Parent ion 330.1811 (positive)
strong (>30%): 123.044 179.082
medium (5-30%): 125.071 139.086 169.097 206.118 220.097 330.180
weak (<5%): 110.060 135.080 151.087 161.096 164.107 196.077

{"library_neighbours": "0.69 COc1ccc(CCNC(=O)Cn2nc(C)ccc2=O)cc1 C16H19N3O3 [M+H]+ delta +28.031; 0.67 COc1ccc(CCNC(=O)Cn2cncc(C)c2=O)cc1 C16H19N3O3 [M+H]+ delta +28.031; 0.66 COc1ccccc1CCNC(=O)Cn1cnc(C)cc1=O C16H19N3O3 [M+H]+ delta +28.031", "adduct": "[M+H]+", "formula": "C18H23N3O3", "precursor_ion": "C18H24N3O3+", "fragments": "179.082 C9H11N2O2+; 139.086 C7H11N2O+; 125.071 C6H9N2O+", "smiles": "C(Cc1cccc(OC)c1)NC(=O)Cn1cnc(C(C)C)cc1=O", "instrument": "Orbitrap ID-X", "collision_energy": "NCE 30"}
